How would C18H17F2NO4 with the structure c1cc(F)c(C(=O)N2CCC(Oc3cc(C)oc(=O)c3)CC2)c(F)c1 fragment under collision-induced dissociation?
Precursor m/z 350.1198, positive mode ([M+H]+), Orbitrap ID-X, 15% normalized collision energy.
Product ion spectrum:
Intense:
224.0883 [C12H12F2NO+]
Moderate:
127.0386 [C6H7O3+], 141.0146 [C7H3F2O+], 350.1205 [C18H18F2NO4+]
